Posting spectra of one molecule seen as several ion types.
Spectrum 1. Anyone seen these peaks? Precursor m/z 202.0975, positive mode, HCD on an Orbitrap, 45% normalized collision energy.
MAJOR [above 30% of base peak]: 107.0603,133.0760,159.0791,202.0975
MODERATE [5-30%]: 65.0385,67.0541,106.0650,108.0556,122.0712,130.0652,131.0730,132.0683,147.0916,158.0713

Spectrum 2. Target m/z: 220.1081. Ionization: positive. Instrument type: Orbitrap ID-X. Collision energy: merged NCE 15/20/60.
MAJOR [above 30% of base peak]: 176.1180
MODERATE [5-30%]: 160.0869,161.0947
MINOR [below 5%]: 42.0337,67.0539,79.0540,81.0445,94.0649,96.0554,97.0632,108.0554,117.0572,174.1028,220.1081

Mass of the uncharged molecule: 219.1008 from 202.0975 as [M+H-H2O]+; 219.1008 from 220.1081 as [M+H]+.
Formula: C11H13N3O2
Fragments: from the [M+H-H2O]+ precursor, 159.0791 C9H9N3+, 158.0713 C9H8N3+, 106.0650 C7H8N+
Smiles: Cc1cc(C(=O)O)c(C)n1-c1ccn(C)n1
